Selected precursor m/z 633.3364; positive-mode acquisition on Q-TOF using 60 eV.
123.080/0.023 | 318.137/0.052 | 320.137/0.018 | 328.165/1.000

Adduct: [2M+Na]+
Determine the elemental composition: C16H23N3O3
Substructure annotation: amide; morpholine
Deduced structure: Cc1noc(C2C(C)OCCN2C(=O)C=C2CCCCC2)n1
